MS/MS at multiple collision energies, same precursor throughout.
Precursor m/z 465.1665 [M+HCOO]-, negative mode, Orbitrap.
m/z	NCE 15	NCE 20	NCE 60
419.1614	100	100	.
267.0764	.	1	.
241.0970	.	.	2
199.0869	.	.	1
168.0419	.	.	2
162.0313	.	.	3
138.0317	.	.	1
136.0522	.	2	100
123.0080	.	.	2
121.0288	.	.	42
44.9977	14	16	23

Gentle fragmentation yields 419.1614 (C24H23N2O5-) as the main ion, while stronger fragmentation makes 136.0522 (C8H8O2-) the main ion.
What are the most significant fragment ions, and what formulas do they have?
419.1614 C24H23N2O5-; 136.0522 C8H8O2-; 121.0288 C7H5O2-
Elemental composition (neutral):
C24H24N2O5
Assigned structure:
COc1ccc(CC(=O)Nc2ccc3c(c2)CN(C(=O)c2ccco2)CC3)cc1OC
